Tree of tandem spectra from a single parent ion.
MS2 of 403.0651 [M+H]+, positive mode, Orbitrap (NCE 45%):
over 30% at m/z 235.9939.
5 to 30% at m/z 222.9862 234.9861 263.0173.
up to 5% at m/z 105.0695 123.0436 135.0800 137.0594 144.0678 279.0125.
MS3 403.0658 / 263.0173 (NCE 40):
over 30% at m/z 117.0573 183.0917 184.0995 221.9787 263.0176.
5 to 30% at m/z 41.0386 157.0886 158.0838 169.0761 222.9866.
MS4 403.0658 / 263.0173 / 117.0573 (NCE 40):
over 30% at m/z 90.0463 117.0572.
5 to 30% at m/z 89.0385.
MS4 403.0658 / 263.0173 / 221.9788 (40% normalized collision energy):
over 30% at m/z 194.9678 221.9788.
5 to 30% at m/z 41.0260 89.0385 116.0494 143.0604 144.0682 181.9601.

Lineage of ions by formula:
C19H20BrN2O3+, minus C7H8O3 gives C12H12BrN2+, minus C3H5 gives C9H7BrN2+
Formula: C19H19BrN2O3
Smiles: COc1ccc(OCC(O)Cn2cnc(-c3ccc(Br)cc3)c2)cc1
